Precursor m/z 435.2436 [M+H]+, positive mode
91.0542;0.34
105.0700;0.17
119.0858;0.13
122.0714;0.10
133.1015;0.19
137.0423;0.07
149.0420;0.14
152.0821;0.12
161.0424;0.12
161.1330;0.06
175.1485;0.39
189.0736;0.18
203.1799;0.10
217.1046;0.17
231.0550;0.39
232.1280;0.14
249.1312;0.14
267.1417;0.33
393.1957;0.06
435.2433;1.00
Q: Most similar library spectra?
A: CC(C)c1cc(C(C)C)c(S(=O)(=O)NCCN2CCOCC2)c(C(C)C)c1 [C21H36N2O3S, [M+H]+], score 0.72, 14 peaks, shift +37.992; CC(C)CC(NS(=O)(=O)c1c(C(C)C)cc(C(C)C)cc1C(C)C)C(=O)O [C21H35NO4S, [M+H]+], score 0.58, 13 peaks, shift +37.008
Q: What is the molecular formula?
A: C22H34N4O3S
Q: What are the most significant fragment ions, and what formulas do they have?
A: 393.1957 C19H29N4O3S+, 267.1417 C15H23O2S+, 249.1312 C15H21OS+, 203.1799 C15H23+, 161.1330 C12H17+, 152.0821 C7H10N3O+, 122.0714 C6H8N3+, 91.0542 C7H7+
Q: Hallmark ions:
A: 91.0542 = benzyl/tropylium
Q: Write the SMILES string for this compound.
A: CC(C)c1cc(C(C)C)c(S(=O)(=O)NCc2nnc(C3CCOC3)[nH]2)c(C(C)C)c1
Q: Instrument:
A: Bruker timsTOF Pro 2
Q: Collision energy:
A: stepped 20/40/60 eV
Q: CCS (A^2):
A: 215.1
